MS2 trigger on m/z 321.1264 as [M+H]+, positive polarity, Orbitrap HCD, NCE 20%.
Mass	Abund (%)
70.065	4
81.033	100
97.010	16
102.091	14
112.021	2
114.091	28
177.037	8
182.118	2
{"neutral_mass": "320.1195", "precursor_ion": "C16H21N2O3S+", "fragments": "114.091 C6H12NO+, 102.091 C5H12NO+, 97.010 C5H5S+, 81.033 C5H5O+, 70.065 C4H8N+", "formula": "C16H20N2O3S", "rdbe": "8", "groups": "urea; furan; thiophene", "smiles": "c1csc(CNC(=O)N(Cc2ccco2)C2CCOCC2)c1"}
